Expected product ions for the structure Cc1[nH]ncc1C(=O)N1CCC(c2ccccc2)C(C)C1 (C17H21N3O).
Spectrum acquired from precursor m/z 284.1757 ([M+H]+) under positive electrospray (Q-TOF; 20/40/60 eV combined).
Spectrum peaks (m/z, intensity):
ProductMz	relative abundance
284.176	100
176.144	19
117.070	10
115.055	5
109.040	61
91.054	11
82.029	3
Collision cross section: 168.3
